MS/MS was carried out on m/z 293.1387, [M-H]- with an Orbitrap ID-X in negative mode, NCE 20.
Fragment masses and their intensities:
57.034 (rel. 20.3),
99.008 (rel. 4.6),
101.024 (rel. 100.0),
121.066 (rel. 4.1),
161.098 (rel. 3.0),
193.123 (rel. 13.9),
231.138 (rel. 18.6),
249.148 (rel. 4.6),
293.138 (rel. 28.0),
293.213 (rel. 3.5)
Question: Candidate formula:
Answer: C16H22O5
Question: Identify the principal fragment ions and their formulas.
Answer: 249.148 C15H21O3-, 231.138 C15H19O2-, 193.123 C12H17O2-, 121.066 C8H9O-, 101.024 C4H5O3-, 99.008 C4H3O3-, 57.034 C3H5O-
Question: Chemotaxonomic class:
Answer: Fatty Acyls / Fatty acids and conjugates
Question: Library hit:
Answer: (E)-4-hydroxy-4-[4-oxo-2-[(E)-6-oxohept-1-enyl]cyclopentyl]but-2-enoic acid
Question: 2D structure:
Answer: C1C(=O)CC(C(O)C=CC(=O)O)C1C=CCCCC(C)=O
Question: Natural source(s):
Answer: Mallotus nudiflorus, Cylindrocarpon obtusisporum
